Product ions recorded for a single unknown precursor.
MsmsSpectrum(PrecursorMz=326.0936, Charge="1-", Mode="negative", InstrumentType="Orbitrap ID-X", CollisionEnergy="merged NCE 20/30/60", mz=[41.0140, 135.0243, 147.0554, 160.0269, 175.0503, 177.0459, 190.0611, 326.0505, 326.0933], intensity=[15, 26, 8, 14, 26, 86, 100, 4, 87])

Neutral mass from [M-H]-: 326.0936 + 1.0073 = 327.1009 Da.
Taking C17H14FN3O3 from the 30 candidates at 5 ppm (-3.2 ppm error, RDBE 12).
Diagnostic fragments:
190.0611 C9H8N3O2-, loss of C8H5FO
175.0503 C9H7N2O2-, loss of C8H6FNO
160.0269 C8H4N2O2-, loss of C9H9FNO
147.0554 C8H7N2O-, loss of C9H6FNO2
41.0140 CHN2-, loss of C16H12FNO3
The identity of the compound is COc1cccc(-c2nnc(NC(=O)Cc3ccc(F)cc3)o2)c1, formula C17H14FN3O3.
